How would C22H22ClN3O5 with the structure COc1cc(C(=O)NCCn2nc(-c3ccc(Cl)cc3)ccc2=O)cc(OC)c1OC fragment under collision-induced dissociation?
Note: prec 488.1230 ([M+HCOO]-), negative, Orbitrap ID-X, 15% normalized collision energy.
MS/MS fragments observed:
Abundant: 44.9976. Less abundant: 205.0162, 442.1146.
